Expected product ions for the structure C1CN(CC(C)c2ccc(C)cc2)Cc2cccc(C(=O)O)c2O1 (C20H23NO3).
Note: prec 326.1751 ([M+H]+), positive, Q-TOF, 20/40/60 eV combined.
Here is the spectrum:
strong (>30%): 105.0709 [C8H9+] 326.1758 [C20H24NO3+]
medium (5-30%): 79.0552 [C6H7+] 133.0294 [C8H5O2+] 133.1021 [C10H13+] 308.1652 [C20H22NO2+]
weak (<5%): 77.0396 [C6H5+] 103.0552 [C8H7+] 176.0715 [C10H10NO2+] 194.0819 [C10H12NO3+]
